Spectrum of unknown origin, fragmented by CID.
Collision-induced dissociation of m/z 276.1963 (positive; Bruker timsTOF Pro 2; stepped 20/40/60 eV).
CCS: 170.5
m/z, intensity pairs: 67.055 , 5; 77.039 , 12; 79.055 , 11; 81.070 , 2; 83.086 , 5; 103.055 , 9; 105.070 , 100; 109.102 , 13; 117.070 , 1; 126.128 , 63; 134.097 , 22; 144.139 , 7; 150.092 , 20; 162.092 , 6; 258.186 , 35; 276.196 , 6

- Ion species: [M+H]+
- What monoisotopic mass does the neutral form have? 275.1885
- For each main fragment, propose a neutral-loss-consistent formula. 258.186 C17H24NO+; 150.092 C9H12NO+; 134.097 C9H12N+; 126.128 C8H16N+; 105.070 C8H9+
- m/z 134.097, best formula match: C9H12N+
- Neutral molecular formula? C17H25NO2
- Compute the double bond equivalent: 6
- Identify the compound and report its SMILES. Cc1cccc(CC(=O)NCC(O)C2CCCCC2)c1
